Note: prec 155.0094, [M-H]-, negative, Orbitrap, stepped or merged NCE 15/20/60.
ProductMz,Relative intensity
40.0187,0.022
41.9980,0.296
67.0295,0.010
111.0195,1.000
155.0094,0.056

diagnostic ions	41.9980 = cyanate
formula	C5H4N2O4
rdbe	5
np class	Alkaloids > Pseudoalkaloids
groups	carboxylic acid; pyrimidine
smiles	O=C(O)c1cc(=O)[nH]c(=O)[nH]1
name	Orotate
